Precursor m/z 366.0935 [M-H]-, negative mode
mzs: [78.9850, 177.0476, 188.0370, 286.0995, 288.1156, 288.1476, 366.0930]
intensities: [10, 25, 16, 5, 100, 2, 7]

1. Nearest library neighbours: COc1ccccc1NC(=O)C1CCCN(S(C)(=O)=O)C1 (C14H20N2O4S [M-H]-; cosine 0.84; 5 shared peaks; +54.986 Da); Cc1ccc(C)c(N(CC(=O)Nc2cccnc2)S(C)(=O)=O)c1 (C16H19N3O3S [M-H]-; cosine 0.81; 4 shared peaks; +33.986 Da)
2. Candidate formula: C16H21N3O3S2
3. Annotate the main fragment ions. 288.1156 C15H18N3OS-; 286.0995 C15H16N3OS-; 188.0370 C7H10NO3S-; 177.0476 C9H9N2S-; 78.9850 CH3O2S-
4. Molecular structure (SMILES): Cc1cc(C)c2sc(NC(=O)C3CCCCN3S(C)(=O)=O)nc2c1
5. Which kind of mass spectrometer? Orbitrap ID-X
6. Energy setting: NCE 30%
